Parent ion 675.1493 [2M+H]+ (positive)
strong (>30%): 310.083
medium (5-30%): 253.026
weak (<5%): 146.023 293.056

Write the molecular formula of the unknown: C12H14F3N3O3S. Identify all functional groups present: lactam, sulfonamide, pyridine, piperazine, trifluoromethyl. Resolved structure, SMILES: CCC1C(=O)NCCN1S(=O)(=O)c1ccc(C(F)(F)F)nc1. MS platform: Bruker timsTOF Pro 2. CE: 60 eV. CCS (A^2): 223.5.
